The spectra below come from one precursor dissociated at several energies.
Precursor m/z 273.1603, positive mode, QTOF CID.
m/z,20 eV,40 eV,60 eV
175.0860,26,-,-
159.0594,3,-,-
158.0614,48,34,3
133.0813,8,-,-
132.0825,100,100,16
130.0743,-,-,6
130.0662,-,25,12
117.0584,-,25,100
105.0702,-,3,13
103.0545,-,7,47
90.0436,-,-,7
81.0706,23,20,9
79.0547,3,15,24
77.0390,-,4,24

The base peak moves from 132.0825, C9H10N+, at the lowest energy to 117.0584, C8H7N+, at the highest.
1. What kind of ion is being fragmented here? [M+H]+
2. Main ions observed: 158.0614 C10H8NO+; 132.0825 C9H10N+; 130.0662 C9H8N+; 117.0584 C8H7N+; 81.0706 C6H9+; 79.0547 C6H7+; 77.0390 C6H5+
3. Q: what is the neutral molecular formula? C16H20N2O2
4. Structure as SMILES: Cc1ccc2[nH]c(C(=O)NC3CCC(O)CC3)cc2c1
